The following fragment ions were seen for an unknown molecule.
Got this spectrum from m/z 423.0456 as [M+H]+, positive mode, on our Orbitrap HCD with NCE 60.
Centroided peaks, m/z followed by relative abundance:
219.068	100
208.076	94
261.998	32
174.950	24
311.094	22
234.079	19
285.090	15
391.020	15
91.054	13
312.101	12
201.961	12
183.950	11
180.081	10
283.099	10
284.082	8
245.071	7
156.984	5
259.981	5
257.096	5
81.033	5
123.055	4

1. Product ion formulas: 391.020 C19H12BrN4O+; 312.101 C19H12N4O+; 311.094 C19H11N4O+; 283.099 C18H11N4+; 91.054 C7H7+
2. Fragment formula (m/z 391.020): C19H12BrN4O+
3. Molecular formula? C20H15BrN4O2
4. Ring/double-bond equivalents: 15
5. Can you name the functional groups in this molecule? ester, methoxy, aniline nitrogen, benzene ring, imidazole, aryl bromide
6. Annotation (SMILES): COC(=O)c1ccccc1Nc1c(-c2ccccc2)nc2cnc(Br)cn12
7. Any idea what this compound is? METHYL 2-({6-BROMO-2-PHENYLIMIDAZO[1,2-A]PYRAZIN-3-YL}AMINO)BENZOATE
